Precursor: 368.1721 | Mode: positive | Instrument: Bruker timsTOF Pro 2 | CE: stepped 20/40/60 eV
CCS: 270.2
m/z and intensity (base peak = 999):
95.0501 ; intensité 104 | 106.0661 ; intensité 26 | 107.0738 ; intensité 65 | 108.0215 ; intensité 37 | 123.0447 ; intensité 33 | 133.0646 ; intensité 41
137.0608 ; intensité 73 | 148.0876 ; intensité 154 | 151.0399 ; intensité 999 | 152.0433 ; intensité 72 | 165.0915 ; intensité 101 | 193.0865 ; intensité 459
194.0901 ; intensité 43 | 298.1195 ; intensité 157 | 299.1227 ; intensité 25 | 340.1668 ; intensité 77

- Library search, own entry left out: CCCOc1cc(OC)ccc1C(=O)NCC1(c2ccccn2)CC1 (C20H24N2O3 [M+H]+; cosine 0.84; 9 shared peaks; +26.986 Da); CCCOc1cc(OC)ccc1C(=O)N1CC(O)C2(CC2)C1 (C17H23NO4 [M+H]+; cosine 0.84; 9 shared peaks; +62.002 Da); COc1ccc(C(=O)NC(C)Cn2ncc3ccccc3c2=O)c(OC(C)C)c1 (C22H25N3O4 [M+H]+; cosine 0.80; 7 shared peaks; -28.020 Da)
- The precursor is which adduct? [M+H]+
- Mass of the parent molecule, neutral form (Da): 367.1644
- Molecular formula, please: C19H21N5O3
- Write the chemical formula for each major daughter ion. 193.0865 C11H13O3+; 165.0915 C10H13O2+; 151.0399 C8H7O3+; 137.0608 C8H9O2+; 133.0646 C9H9O+; 123.0447 C7H7O2+; 107.0738 C7H9N+; 95.0501 C6H7O+
- Substructure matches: amide, methoxy, benzene ring
- Structure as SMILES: c1cc(-n2cnnn2)cc(NC(=O)c2ccc(OC)cc2OCCC)c1C
